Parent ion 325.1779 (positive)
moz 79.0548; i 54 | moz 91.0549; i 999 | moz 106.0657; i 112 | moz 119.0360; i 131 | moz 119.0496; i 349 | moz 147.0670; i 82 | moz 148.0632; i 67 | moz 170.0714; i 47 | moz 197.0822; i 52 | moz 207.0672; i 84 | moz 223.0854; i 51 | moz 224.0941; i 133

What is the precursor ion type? [M+H]+. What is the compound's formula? C17H20N6O. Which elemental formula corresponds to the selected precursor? C17H21N6O+. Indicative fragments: 91.0549 = benzyl/tropylium. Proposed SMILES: CCn1cnc2c(NCc3cccc(C(=O)N(C)C)c3)ncnc21. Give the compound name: 3-{[(9-ethyl-9H-purin-6-yl)amino]methyl}-N,N-dimethylbenzamide. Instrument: Bruker timsTOF Pro 2. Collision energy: 60 eV. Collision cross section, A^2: 178.2.
